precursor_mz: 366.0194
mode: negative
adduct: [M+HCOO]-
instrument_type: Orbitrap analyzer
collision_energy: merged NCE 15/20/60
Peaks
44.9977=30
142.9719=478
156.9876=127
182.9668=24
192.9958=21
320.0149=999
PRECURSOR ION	C16H13ClNO5S-
FRAGMENTS	320.0149 C15H11ClNO3S-; 156.9876 C7H6ClS-; 142.9719 C6H4ClS-
NEUTRAL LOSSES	CH2O2 (formic acid from the adduct) to 320.0149
FORMULA	C15H12ClNO3S
RDBE	10
GROUPS	amide; thioether; benzene ring; aryl chloride
SMILES	O=C(CSc1ccc(Cl)cc1)Nc1ccc2c(c1)OCO2
